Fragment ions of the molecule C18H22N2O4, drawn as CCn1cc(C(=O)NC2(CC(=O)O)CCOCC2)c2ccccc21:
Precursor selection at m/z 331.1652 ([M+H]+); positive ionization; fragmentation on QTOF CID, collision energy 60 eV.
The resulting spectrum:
S [>30%]: 144.0455 [C9H6NO+]	172.0773 [C11H10NO+]	116.0508 [C8H6N+]
M [5-30%]: 144.0798	157.0544 [C10H7NO+]	129.0578 [C9H7N+]	118.0660 [C8H8N+]	143.0757 [C10H9N+]
W [<5%]: 127.0554 [C10H7+]	103.0540	89.0373	128.0488 [C9H6N+]
